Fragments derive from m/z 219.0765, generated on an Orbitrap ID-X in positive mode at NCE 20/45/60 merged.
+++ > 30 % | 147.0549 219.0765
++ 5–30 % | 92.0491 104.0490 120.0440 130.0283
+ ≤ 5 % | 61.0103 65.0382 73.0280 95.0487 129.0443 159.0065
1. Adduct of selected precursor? [M+H]+
2. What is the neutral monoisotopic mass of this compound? 218.0691
3. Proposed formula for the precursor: C11H11N2O3+
4. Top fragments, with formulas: 147.0549 C8H7N2O+, 130.0283 C8H4NO+, 73.0280 C3H5O2+
5. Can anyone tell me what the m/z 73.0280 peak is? C3H5O2+
6. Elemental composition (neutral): C11H10N2O3
7. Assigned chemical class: Diazanaphthalenes
8. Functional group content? carboxylic acid, benzene ring, pyrimidine
9. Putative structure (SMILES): O=C(O)CCn1cnc2ccccc2c1=O
